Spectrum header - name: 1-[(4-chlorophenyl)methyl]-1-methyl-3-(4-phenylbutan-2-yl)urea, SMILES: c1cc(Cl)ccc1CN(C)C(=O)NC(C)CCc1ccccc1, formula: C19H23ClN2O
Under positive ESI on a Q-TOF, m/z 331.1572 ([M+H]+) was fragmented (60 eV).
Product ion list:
BIG PEAKS (>30%) at m/z 125.016.
MID-SIZE PEAKS (5-30%) at m/z 89.039, 90.047, 91.055, 99.000.
